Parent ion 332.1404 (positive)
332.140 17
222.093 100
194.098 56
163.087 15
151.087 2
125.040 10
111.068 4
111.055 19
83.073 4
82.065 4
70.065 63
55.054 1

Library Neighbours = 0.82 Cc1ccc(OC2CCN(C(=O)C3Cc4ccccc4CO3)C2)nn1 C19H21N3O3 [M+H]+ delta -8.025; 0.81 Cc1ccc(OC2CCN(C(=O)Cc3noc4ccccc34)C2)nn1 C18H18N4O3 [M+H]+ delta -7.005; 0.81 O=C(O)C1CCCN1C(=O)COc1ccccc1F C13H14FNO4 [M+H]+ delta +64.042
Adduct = [M+H]+
Formula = C17H18FN3O3
Smiles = Cc1ccc(OC2CCN(C(=O)COc3ccccc3F)C2)nn1
Instrument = Orbitrap ID-X
Collision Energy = NCE 20
